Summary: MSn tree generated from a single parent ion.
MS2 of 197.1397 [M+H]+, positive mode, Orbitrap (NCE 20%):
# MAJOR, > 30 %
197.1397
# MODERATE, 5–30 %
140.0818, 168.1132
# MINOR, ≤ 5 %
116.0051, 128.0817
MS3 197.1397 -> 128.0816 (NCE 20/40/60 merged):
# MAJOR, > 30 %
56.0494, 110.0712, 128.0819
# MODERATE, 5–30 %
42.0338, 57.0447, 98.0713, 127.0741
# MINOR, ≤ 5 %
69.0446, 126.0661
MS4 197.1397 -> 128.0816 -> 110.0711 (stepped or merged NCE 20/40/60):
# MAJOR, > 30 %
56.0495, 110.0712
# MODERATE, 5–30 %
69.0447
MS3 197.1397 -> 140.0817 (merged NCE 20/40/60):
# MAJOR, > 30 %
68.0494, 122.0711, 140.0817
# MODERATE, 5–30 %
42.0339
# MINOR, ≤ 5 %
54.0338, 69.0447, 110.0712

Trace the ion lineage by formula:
C9H17N4O+ -(C4H7N)-> C5H10N3O+ -(H2O)-> C5H8N3+
C9H17N4O+ -(C3H7N)-> C6H10N3O+
{"formula": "C9H16N4O", "smiles": "Cn1c(CO)nnc1C1CCCNC1"}
